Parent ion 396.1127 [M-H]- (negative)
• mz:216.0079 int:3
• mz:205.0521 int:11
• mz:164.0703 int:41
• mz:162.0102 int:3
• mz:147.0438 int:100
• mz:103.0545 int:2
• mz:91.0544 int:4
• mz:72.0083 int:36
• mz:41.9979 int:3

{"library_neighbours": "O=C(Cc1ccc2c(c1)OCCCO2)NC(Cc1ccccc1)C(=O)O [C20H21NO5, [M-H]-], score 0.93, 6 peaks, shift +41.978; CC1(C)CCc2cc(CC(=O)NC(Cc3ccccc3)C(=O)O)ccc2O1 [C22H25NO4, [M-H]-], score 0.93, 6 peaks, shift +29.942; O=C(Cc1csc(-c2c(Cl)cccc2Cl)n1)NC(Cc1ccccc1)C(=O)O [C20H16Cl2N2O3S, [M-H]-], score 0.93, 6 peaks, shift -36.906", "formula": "C21H20ClN3O3", "fragments": "147.0438 C7H5N3O-", "diagnostic_ions": "41.9979 = cyanate", "rdbe": "13", "smiles": "[nH]1nc(-c2ccc(Cl)cc2)c(CC(=O)NC(Cc2ccccc2)C(=O)O)c1C", "instrument": "Orbitrap ID-X", "collision_energy": "NCE 60"}
